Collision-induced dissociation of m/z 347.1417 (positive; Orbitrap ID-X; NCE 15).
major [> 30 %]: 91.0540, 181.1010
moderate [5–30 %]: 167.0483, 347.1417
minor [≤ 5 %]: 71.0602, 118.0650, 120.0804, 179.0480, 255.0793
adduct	[M+H]+
neutral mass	346.1351
candidate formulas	C18H22N2O3S (-2.0 ppm), C9H24FN6O3PS (-2.3 ppm), C16H16F2N6O (-2.7 ppm); 42 CHNOPSFCl formulas within 5 ppm
formula	C18H22N2O3S
fragments	167.0483 C4H11N2O3S+; 91.0540 C7H7+
smiles	CN(Cc1ccccc1)C(=O)CN(Cc1ccccc1)S(C)(=O)=O
name	N-benzyl-2-[benzyl(methylsulfonyl)amino]-N-methylacetamide
